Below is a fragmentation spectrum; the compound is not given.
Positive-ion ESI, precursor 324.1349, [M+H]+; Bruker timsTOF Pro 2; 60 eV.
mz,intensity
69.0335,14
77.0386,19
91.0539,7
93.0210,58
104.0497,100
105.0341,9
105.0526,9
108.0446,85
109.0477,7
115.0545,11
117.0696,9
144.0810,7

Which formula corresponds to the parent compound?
C18H17N3O3
Compound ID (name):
6-methoxy-N-[2-(2-phenyl-1,3-oxazol-4-yl)ethyl]pyridine-2-carboxamide
Please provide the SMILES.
c1(-c2ccccc2)nc(CCNC(=O)c2cccc(OC)n2)co1
